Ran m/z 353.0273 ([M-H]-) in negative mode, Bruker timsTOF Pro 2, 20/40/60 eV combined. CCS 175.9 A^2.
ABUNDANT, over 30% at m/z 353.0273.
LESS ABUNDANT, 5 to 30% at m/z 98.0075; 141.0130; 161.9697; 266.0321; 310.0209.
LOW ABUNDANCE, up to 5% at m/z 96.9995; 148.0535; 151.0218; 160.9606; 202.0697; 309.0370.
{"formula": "C14H14N2O5S2", "smiles": "Cc1cc(C(=O)O)cc(S(=O)(=O)Nc2ccsc2C(N)=O)c1C"}
